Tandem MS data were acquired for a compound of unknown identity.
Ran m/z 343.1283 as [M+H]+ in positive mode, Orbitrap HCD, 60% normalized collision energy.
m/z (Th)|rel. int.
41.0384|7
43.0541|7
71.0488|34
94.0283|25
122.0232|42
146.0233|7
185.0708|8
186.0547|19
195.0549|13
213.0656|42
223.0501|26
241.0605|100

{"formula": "C18H18N2O5", "groups": "ester, amide, methoxy, benzene ring, pyridine", "smiles": "COC(=O)c1ccccc1NC(=O)c1ccnc(OC2CCOC2)c1"}
